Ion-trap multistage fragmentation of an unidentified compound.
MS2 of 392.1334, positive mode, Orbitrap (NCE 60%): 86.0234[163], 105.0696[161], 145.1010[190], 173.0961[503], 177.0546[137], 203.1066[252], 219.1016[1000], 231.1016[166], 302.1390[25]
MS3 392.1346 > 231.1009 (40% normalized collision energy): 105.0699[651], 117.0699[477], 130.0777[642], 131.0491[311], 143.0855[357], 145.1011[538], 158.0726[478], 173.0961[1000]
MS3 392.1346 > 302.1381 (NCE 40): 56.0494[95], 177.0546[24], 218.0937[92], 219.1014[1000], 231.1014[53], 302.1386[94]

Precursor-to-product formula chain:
C19H22NO8+ -(C5H7NO5)-> C14H15O3+
C19H22NO8+ -(C2H2O4)-> C17H20NO4+
1. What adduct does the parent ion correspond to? [M+H]+
2. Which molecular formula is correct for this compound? C19H21NO8
3. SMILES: CCCc1cc(=O)oc2c(C)c(OCC(=O)NC(CC(=O)O)C(=O)O)ccc12
4. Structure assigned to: EiM07-16913
